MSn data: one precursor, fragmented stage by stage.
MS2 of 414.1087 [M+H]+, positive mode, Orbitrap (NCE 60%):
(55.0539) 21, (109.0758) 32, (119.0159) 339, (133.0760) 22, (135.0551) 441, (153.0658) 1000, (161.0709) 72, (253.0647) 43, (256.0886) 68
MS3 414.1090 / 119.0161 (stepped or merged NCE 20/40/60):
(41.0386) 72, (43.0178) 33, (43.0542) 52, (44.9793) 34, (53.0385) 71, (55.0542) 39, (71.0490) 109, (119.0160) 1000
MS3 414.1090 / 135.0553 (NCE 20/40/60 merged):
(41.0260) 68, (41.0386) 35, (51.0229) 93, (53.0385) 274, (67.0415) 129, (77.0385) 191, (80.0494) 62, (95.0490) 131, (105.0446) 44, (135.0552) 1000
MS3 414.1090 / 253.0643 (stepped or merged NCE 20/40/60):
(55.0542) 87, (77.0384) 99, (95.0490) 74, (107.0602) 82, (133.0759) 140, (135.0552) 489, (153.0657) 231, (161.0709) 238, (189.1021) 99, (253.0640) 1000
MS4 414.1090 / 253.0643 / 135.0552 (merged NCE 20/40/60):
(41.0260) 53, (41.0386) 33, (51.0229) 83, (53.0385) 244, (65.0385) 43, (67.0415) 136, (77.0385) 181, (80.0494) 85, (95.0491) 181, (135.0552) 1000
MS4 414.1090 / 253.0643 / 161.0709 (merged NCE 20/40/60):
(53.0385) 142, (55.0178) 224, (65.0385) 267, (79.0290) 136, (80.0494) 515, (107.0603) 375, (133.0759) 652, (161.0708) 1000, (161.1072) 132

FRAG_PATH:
C18H19F3N3O3S+, minus C14H12F3N3O gives C4H7O2S+
C18H19F3N3O3S+, minus C11H12F3NO2S gives C7H7N2O+
C18H19F3N3O3S+, minus C7H6F3N gives C11H13N2O3S+, minus C4H6O2S gives C7H7N2O+
C18H19F3N3O3S+, minus C7H6F3N gives C11H13N2O3S+, minus C2H4O2S gives C9H9N2O+
- MolecularFormula: C18H18F3N3O3S
- Can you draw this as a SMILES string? O=C(Nc1ccccc1C(F)(F)F)c1c2c(nn1C1CCS(=O)(=O)C1)CCC2
